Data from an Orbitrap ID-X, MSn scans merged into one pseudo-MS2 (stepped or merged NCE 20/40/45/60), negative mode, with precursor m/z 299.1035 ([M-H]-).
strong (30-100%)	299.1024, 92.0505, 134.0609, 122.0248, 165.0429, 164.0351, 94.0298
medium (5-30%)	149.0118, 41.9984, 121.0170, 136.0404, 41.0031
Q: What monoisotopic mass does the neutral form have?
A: 300.1110
Q: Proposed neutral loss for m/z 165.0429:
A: C8H8NO
Q: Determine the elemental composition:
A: C16H16N2O4
Q: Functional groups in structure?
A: amide; phenol; benzene ring
Q: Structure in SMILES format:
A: CC(=O)Nc1ccc(Oc2ccc(NC(C)=O)cc2O)cc1
